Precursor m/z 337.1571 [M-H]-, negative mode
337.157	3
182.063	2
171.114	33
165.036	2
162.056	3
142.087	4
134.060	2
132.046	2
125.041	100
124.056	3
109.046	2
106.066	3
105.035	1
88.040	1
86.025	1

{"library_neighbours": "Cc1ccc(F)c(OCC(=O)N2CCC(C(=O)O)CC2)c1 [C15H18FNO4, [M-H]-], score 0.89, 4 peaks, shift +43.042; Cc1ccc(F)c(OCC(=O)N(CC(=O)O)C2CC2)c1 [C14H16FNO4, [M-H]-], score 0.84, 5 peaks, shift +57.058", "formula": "C17H23FN2O4", "precursor_ion": "C17H22FN2O4-", "name": "2-({1-[2-(2-fluoro-5-methylphenoxy)acetyl]piperidin-4-yl}(methyl)amino)acetic acid", "smiles": "Cc1ccc(F)c(OCC(=O)N2CCC(N(C)CC(=O)O)CC2)c1", "instrument": "Bruker timsTOF Pro 2", "collision_energy": "40 eV", "ccs": "179.7"}
